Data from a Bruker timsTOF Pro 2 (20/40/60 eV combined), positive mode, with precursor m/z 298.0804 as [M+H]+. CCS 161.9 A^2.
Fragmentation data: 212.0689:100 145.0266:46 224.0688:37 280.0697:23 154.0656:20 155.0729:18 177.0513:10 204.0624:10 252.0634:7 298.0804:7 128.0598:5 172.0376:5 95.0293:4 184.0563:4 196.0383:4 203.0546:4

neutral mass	297.0725
formula	C13H10F3N3O2
groups	carboxylic acid, benzene ring, trifluoromethyl
smiles	O=C(O)c1nnn(-c2cccc(C(F)(F)F)c2)c1C1CC1
name	5-cyclopropyl-1-[3-(trifluoromethyl)phenyl]-1H-1,2,3-triazole-4-carboxylic acid
